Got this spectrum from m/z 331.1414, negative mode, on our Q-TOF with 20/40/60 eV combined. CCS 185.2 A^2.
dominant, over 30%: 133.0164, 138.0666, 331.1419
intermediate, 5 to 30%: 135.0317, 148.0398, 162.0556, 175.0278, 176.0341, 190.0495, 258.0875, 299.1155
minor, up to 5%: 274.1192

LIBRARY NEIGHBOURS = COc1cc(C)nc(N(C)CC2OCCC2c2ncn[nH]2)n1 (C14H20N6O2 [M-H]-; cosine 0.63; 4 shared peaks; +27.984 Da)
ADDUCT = [M-H]-
CANDIDATE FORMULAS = C16H20N4O4 (+0.7 ppm), C12H25FO9 (+1.3 ppm), C9H17F5N8 (-2.9 ppm), C13H27ClF2N2OS (-4.2 ppm), C14H19F3N4O2 (+8.0 ppm); 49 CHNOPSFCl formulas within 10 ppm
FORMULA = C16H20N4O4
SMILES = COc1cc(CNC(=O)Cn2cc(C)cn2)ccc1OCC(N)=O
